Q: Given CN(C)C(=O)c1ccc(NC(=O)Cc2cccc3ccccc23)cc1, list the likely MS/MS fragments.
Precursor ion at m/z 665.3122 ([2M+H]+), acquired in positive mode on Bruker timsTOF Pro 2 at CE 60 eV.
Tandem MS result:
**s above 30% of base peak** 91.0550,333.1601,288.1025,120.0452
**m 5-30%** 72.0447,165.1033,141.0704,201.1032
**w below 5%** 121.0288,191.0820
CCS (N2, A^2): 249.9
